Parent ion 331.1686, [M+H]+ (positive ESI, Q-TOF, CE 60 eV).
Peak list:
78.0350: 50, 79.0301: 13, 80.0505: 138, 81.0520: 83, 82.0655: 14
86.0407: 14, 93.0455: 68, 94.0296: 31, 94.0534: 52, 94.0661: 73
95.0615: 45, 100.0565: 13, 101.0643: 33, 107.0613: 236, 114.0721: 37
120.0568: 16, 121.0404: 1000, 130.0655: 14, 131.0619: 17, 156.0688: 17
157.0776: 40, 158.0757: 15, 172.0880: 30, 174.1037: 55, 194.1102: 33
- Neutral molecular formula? C16H19FN6O
- Output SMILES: N(CC1CC(F)CN1Cc1ncccn1)C(=O)Nc1cccnc1
